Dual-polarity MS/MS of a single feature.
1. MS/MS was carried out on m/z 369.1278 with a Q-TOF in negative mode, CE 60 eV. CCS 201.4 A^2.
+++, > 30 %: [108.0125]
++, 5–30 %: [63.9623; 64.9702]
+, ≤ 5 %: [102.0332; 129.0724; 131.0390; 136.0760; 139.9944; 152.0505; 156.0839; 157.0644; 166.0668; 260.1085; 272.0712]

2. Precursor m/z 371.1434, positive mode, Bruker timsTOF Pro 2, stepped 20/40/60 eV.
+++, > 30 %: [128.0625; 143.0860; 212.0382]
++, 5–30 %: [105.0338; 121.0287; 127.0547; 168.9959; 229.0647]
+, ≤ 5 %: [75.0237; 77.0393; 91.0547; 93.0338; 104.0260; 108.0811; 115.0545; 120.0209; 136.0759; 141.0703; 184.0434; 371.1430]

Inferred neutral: 370.1351 from 369.1278 as [M-H]-; 370.1361 from 371.1434 as [M+H]+
Determine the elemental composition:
C20H22N2O3S
Product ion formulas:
from the [M-H]- precursor, 260.1085 C18H14NO-; 139.9944 C6H4O2S-; 108.0125 C2H6NO2S-; 64.9702 HO2S-; 63.9623 O2S-
Annotated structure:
CN(C)S(=O)(=O)c1cccc(C(=O)NC2C3CCc4ccccc4C32)c1
